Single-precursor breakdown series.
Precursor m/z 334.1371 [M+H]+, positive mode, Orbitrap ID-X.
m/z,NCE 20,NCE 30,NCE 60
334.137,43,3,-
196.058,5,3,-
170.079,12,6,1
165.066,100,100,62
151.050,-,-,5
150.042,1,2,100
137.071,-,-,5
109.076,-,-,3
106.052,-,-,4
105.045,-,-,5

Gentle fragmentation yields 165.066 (C8H9N2O2+) as the main ion, while stronger fragmentation makes 150.042 (C7H6N2O2+) the main ion.
Molecular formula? C14H18F3N3O3. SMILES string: COc1ncc(C)cc1NC(=O)N1CCC(O)(C(F)(F)F)CC1.
